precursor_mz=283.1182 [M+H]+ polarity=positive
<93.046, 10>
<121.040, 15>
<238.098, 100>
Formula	C15H14N4O2
Fragments	238.098 C14H12N3O+, 121.040 C6H5N2O+, 93.046 C5H5N2+
Smiles	Cc1cnc(C(=O)N2c3ccccc3CC2C(N)=O)cn1
Instrument	Bruker timsTOF Pro 2
Collision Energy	20 eV
Ccs	231.1
